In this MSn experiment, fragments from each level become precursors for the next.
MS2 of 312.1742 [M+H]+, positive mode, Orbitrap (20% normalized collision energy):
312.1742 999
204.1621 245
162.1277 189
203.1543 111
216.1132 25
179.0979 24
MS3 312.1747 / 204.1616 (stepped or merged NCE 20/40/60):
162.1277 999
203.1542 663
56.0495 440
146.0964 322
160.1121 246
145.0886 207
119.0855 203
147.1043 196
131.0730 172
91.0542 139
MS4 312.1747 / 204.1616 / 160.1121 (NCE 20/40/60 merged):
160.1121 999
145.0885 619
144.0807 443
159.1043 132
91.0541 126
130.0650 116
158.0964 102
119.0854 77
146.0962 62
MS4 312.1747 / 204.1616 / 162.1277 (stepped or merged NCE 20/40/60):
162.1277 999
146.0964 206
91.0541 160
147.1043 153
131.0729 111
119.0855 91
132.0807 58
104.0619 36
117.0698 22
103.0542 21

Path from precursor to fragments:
C15H26N3O2S+, minus C2H6NO2S gives C13H20N2+, minus C2H6N gives C11H14N+
C15H26N3O2S+, minus C2H6NO2S gives C13H20N2+, minus C2H4N gives C11H16N+
{"formula": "C15H25N3O2S", "smiles": "Cc1cc(C)c(N2CCN(S(=O)(=O)N(C)C)CC2)c(C)c1"}
